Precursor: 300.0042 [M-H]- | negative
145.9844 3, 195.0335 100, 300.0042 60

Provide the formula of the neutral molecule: C9H11N5OS3
List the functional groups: amide; thioether; imidazole
Putative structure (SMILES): S(CC(=O)Nc1nnc(SC)s1)c1nccn1C
Instrument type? Orbitrap ID-X
Collision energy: NCE 20%
